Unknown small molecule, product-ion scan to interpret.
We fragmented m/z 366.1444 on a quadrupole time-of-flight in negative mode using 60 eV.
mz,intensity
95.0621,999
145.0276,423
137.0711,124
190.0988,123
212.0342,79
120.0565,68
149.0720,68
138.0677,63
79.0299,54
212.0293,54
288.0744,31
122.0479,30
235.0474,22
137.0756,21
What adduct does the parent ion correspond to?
[M-H]-
Top-ranked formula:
C18H20F3N3O2
Assigned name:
4,5-dimethyl-N-{4-[3-(trifluoromethyl)phenyl]oxan-4-yl}-1H-pyrazole-3-carboxamide
Compound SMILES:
FC(F)(F)c1cccc(C2(NC(=O)c3n[nH]c(C)c3C)CCOCC2)c1
